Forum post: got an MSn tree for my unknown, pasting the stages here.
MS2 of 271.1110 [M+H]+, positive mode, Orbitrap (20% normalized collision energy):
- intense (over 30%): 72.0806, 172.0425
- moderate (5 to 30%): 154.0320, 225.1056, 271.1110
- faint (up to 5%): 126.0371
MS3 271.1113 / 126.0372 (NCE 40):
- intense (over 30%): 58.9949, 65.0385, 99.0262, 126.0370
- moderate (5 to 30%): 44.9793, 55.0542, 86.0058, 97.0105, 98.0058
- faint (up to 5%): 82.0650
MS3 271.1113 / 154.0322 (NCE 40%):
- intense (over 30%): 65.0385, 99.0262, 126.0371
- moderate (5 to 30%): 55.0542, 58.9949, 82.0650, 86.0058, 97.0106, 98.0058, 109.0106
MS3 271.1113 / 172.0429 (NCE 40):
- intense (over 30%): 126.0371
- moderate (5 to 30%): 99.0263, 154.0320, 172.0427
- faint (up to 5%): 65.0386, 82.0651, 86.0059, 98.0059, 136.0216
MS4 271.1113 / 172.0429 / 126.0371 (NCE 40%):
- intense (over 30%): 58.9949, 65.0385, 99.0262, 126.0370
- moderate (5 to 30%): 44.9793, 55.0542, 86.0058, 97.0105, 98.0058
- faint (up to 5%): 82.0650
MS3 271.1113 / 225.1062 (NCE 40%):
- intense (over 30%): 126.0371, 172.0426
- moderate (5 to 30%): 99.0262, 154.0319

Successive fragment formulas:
C12H19N2O3S+, minus C6H11NO3 gives C6H8NS+
C12H19N2O3S+, minus C5H11NO2 gives C7H8NOS+
C12H19N2O3S+, minus CH2O2 gives C11H17N2OS+
1. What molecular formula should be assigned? C12H18N2O3S
2. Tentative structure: CCCN(CC(=O)O)C(=O)c1ncsc1C(C)C
